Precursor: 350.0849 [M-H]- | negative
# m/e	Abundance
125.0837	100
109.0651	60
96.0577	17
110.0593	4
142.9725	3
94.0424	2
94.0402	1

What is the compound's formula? C15H18ClN5OS. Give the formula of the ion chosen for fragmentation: C15H17ClN5OS-. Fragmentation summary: 125.0837 C5H9N4-, 96.0577 C4H6N3-. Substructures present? urea; thioether; benzene ring; aryl chloride. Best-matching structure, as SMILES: CCc1nc(CNC(=O)NC2CCSc3ccc(Cl)cc32)n[nH]1. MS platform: Bruker timsTOF Pro 2. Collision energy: 60 eV. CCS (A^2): 182.4.
